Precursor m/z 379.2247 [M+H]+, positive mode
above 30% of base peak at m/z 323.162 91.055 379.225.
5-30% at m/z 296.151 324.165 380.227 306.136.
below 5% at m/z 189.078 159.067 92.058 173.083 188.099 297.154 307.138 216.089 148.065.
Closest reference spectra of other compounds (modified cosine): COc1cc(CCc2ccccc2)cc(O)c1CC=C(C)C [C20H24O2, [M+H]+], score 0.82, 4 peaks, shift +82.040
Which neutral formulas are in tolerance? C19H35ClO5 (+0.3 ppm), C21H26N6O (+1.6 ppm), C13H30F4N6S (-3.8 ppm), C16H32FN4O3P (-5.8 ppm), C23H35ClS (+6.9 ppm); 46 CHNOPSFCl formulas within 10 ppm
Neutral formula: C21H26N6O
Peak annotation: 323.162 C17H19N6O+; 306.136 C17H16N5O+; 91.055 C7H7+
Substructure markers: 91.055 = benzyl/tropylium
Please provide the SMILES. c1nc(NCC2CC(=O)N(Cc3ccccc3)C2)c2cnn(C(C)(C)C)c2n1
MS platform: Bruker timsTOF Pro 2
Which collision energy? 20/40/60 eV combined
Collision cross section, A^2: 191.3
